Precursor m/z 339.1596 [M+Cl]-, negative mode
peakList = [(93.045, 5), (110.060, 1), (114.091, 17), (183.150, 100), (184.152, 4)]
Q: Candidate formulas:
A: C16H24N4O2 (+0.9 ppm), C13H25FN4O3 (-2.9 ppm), C12H20N10 (+9.7 ppm); 13 CHNOPSFCl formulas within 10 ppm
Q: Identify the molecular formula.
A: C16H24N4O2
Q: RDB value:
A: 7
Q: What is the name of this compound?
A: N3-(2-methylpropyl)-N1-(pyridin-4-yl)piperidine-1,3-dicarboxamide
Q: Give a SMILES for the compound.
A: c1cnccc1NC(=O)N1CCCC(C(=O)NCC(C)C)C1
Q: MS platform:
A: Bruker timsTOF Pro 2
Q: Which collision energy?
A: 40 eV
Q: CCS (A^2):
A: 252.3
